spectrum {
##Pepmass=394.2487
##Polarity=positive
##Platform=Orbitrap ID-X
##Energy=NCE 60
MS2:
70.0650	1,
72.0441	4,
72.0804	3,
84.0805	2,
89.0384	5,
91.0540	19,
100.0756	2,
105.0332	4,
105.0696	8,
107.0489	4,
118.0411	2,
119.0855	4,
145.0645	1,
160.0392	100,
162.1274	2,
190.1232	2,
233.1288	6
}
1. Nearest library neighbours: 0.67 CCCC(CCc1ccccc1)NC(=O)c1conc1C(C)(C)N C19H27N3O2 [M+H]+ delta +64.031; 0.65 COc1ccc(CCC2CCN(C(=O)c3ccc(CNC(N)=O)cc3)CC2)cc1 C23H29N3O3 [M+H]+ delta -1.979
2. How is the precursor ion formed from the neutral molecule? [M+H]+
3. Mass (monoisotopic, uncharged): 393.2416
4. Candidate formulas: C24H31N3O2 (-0.5 ppm), C16H33ClFN7O (-1.2 ppm), C18H37Cl2N5 (-3.0 ppm); 17 CHNOPSFCl formulas within 5 ppm
5. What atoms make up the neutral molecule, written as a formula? C24H31N3O2
6. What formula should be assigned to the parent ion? C24H32N3O2+
7. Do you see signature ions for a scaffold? 105.0332 = benzoyl, 91.0540 = benzyl/tropylium
8. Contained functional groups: amide; urea; benzene ring
9. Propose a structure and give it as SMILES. CCN(CC)C(=O)c1ccc(CNC(=O)N2CC(C)(C)C2c2ccccc2)cc1
